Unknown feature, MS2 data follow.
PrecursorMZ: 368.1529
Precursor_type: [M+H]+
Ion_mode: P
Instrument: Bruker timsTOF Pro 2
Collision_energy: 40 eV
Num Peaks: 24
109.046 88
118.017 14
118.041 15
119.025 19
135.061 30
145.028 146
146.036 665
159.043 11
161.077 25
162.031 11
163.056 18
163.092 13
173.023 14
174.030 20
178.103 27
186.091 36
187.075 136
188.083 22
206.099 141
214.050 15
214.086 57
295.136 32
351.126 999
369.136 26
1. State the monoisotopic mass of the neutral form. 367.1445
2. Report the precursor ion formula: C19H19FN5O2+
3. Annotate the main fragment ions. 351.126 C19H16FN4O2+; 206.099 C12H13FNO+; 109.046 C7H6F+
4. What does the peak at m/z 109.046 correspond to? C7H6F+
5. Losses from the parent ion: H3N (ammonia) to 351.126
6. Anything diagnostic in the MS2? 109.046 = fluorobenzyl
7. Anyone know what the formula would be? C19H18FN5O2
8. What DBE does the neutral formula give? 13
9. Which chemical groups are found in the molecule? amide, benzene ring, pyrrolidine, pyrazole, pyrimidine, aryl fluoride
10. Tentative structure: NC(=O)c1cnn2c(C(=O)N3CCCC3Cc3ccc(F)cc3)ccnc12
